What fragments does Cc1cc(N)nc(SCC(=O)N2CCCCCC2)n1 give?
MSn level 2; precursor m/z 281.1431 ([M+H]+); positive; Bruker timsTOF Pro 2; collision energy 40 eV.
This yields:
95.061 (33.8)  98.097 (3.2)  154.044 (100.0)  182.039 (20.1)
